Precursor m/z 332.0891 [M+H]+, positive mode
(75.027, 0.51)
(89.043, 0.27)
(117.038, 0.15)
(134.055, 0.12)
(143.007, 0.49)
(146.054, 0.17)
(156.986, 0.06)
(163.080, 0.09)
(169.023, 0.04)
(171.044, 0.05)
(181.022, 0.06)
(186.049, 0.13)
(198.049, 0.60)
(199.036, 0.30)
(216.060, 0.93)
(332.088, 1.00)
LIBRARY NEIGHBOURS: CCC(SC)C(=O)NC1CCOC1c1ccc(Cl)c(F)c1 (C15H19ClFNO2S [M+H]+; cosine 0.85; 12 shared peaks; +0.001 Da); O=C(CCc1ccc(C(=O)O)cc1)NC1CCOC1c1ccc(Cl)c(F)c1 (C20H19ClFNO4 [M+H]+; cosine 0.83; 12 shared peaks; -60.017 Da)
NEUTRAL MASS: 331.0809
FORMULA: C15H19ClFNO2S
GROUPS: amide; thioether; benzene ring; aryl fluoride; aryl chloride
SMILES: c1(C2OCCC2NC(=O)CC(C)SC)ccc(Cl)c(F)c1
INSTRUMENT: Bruker timsTOF Pro 2
COLLISION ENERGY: 20/40/60 eV combined
